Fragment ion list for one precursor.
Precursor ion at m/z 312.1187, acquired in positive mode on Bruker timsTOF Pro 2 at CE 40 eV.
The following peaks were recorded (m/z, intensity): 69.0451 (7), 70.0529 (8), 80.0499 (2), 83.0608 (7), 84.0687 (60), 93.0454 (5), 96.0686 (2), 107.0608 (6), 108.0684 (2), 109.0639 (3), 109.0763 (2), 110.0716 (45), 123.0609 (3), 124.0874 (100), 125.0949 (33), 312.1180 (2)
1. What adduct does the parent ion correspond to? [M+H]+
2. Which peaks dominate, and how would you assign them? 124.0874 C6H10N3+, 110.0716 C5H8N3+, 83.0608 C4H7N2+
3. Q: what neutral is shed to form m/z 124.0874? C8H9FO2S
4. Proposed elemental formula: C14H18FN3O2S
5. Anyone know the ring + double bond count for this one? 7
6. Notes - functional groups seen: aniline nitrogen, sulfonamide, benzene ring, pyrazole, aryl fluoride
7. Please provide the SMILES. CCc1nn(C)cc1NS(=O)(=O)c1cc(C)c(F)c(C)c1
